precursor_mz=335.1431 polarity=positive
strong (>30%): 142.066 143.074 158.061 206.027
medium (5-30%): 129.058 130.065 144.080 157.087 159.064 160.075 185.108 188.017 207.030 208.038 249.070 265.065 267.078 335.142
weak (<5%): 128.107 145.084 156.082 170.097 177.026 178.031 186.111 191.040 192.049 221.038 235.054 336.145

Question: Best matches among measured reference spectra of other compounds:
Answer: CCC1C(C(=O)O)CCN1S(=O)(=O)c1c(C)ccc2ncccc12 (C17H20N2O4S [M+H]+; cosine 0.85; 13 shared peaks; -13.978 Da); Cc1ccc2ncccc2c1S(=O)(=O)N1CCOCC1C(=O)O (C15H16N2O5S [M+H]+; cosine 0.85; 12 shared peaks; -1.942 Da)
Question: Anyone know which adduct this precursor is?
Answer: [M+H]+
Question: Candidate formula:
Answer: C17H22N2O3S
Question: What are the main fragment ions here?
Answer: 265.065 C12H13N2O3S+, 249.070 C12H13N2O2S+, 206.027 C10H8NO2S+, 143.074 C10H9N+, 142.066 C10H8N+
Question: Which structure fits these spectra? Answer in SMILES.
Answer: CCC1(C)COCCN1S(=O)(=O)c1c(C)ccc2ncccc12
Question: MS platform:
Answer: Bruker timsTOF Pro 2
Question: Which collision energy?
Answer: 40 eV
Question: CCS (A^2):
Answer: 174.9
